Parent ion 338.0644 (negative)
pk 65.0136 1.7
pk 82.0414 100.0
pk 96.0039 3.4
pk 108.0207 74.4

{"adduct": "[M-H]-", "formula": "C14H17N3O3S2", "name": "N-[1-(1,1-dioxo-1lambda6-thiolan-3-yl)-1H-pyrazol-5-yl]-2-(thiophen-2-yl)propanamide", "smiles": "CC(C(=O)Nc1ccnn1C1CCS(=O)(=O)C1)c1cccs1", "instrument": "Bruker timsTOF Pro 2", "collision_energy": "60 eV", "ccs": "176.3"}
